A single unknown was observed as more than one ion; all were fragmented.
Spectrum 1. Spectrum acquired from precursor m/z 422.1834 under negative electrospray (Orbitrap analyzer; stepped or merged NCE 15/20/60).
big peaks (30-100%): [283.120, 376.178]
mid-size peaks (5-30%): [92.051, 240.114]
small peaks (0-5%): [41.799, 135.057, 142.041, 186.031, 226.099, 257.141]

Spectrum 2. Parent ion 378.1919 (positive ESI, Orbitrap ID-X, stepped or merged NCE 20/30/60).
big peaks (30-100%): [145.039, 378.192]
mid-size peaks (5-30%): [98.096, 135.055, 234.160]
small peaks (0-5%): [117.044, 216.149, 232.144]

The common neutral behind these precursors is 377.1852 from 422.1834 as [M+HCOO]-; 377.1846 from 378.1919 as [M+H]+.
1. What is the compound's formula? C21H23N5O2
2. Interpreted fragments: from the [M+HCOO]- precursor, 376.178 C21H22N5O2-; 240.114 C14H14N3O-; 142.041 C8H4N3-; 135.057 C7H7N2O-; 92.051 C6H6N-
3. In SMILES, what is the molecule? c1nc2ccc(C(=O)N3CCC(Cn4nc5c(cc4=O)CCC5)CC3)cc2[nH]1
